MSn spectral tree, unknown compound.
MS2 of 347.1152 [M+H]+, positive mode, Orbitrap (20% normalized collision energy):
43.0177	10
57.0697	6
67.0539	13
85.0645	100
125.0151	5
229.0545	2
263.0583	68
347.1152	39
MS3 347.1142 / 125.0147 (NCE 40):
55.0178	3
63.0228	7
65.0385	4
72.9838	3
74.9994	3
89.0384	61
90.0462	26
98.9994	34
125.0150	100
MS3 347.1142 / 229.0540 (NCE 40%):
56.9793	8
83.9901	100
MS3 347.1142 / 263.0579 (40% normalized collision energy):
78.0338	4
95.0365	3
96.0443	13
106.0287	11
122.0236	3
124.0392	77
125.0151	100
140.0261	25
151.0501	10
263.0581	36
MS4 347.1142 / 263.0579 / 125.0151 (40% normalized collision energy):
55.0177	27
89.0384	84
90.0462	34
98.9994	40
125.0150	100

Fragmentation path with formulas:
C18H20ClN2O3+, minus C11H14N2O3 gives C7H6Cl+
C18H20ClN2O3+, minus C5H10O3 gives C13H10ClN2+
C18H20ClN2O3+, minus C5H8O gives C13H12ClN2O2+, minus C6H6N2O2 gives C7H6Cl+
Neutral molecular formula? C18H19ClN2O3. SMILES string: O=C(NCc1ccc(Cl)cc1)c1ccc(OCC2CCCO2)nc1.
